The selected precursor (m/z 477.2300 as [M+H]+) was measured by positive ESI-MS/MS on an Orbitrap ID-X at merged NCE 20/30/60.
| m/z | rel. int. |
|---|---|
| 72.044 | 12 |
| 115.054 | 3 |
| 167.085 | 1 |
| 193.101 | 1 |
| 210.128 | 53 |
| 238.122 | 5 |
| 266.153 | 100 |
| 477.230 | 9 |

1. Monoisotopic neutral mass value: 476.2231
2. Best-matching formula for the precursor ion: C29H34ClN2O2+
3. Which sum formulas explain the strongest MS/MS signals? 266.153 C18H20NO+; 238.122 C16H16NO+; 210.128 C15H16N+; 72.044 C3H6NO+
4. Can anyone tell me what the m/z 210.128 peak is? C15H16N+
5. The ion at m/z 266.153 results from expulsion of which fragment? C11H14ClNO
6. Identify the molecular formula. C29H33ClN2O2
7. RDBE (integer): 14
8. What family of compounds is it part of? Benzenoids > Benzene and substituted derivatives > Diphenylmethanes
9. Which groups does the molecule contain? amide; alcohol; tertiary amine; benzene ring; piperidine; aryl chloride
10. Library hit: loperamide
11. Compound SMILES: CN(C)C(=O)C(CCN1CCC(O)(c2ccc(Cl)cc2)CC1)(c1ccccc1)c1ccccc1
